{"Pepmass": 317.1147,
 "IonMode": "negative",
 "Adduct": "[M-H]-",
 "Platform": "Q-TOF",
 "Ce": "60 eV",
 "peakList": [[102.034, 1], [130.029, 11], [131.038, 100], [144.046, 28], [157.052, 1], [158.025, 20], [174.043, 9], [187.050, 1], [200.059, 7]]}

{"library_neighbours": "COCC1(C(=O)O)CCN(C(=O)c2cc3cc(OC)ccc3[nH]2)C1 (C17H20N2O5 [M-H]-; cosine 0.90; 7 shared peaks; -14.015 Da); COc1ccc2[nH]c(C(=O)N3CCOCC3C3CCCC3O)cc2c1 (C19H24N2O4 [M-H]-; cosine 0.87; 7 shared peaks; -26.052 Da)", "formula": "C16H18N2O5", "fragments": "158.025 C9H4NO2-, 144.046 C9H6NO-, 131.038 C8H5NO-, 130.029 C8H4NO-", "groups": "carboxylic acid, amide, methoxy, benzene ring, indole, pyrrolidine", "smiles": "O=C(O)C1(OC)CCN(C(=O)c2cc3cc(OC)ccc3[nH]2)C1"}
